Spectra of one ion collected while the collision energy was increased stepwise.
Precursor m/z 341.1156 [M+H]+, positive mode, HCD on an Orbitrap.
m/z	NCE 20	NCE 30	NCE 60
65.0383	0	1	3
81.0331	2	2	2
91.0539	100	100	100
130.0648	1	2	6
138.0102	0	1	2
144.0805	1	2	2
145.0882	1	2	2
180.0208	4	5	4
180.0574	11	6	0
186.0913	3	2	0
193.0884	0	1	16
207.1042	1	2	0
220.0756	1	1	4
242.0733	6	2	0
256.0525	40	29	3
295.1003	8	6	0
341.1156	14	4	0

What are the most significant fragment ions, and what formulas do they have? 91.0539 C7H7+
Molecular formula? C18H17ClN4O
SMILES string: c1(-n2cc(C(=O)N(CC)Cc3ccccc3)nn2)ccccc1Cl
